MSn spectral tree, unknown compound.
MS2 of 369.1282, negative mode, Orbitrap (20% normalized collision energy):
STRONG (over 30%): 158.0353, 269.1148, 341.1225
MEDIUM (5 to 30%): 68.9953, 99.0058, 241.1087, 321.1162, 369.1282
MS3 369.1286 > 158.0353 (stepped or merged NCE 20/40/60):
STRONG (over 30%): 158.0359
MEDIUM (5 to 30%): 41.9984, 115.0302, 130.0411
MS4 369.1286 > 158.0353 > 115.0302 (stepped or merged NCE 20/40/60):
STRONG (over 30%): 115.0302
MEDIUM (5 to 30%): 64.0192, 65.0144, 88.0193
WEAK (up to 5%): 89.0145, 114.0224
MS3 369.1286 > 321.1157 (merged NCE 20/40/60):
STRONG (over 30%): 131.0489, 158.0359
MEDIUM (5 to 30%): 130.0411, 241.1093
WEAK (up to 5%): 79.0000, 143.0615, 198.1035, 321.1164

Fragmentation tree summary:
C15H16F3N6O2- -(FHN2)-> C15H15F2N4O2-
{"adduct": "[M-H]-", "formula": "C15H17F3N6O2", "smiles": "C1(OCC(F)(F)F)CCCN(C(=O)Nc2ccc(-n3cnnn3)cc2)C1"}
